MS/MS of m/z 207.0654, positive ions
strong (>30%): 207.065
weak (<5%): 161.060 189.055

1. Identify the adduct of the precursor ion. [M+H]+
2. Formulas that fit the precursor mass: C11H10O4 (+1.0 ppm), C9H12F2OS (+2.1 ppm), C8H11FO5 (-4.5 ppm)
3. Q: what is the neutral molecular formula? C11H10O4
4. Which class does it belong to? Phenylpropanoids and polyketides / Isocoumarins and derivatives
5. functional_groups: phenol, alcohol, benzene ring
6. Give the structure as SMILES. Cc1cc(O)cc2c(=O)oc(CO)cc12
7. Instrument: Orbitrap ID-X
8. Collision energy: 20% (normalized)
